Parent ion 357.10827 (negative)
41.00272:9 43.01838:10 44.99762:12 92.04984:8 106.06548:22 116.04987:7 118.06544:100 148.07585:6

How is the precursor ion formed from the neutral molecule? [M+HCOO]-. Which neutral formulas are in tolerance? C11H25N2O2PS2 (+1.8 ppm), C7H18Cl2N10 (+2.5 ppm), C17H16N2O4 (-3.0 ppm), C17H22ClFS (-4.5 ppm); 27 CHNOPSFCl formulas within 5 ppm. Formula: C17H16N2O4. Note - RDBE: 11. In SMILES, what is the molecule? O=C(Nc1ccccc1)OCC1CN(c2ccccc2)C(=O)O1. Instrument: Orbitrap ID-X. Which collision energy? NCE 60.
